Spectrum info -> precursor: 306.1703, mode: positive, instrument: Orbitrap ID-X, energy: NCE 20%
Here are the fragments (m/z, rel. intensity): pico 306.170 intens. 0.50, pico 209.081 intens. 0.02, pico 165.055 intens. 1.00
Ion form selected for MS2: [M+H]+
Formula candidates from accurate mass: C17H23NO4 (+1.0 ppm), C15H25F2NOS (+1.7 ppm), C18H19N5 (-3.3 ppm), C11H24N5O3P (+4.4 ppm); 8 CHNOPSFCl formulas within 5 ppm
What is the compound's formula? C17H23NO4
Peak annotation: 165.055 C9H9O3+
How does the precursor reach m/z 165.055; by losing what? C8H15NO
Proposed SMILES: N1(C(=O)c2ccc(OC)c(OC)c2)CCOC2CCCCC21
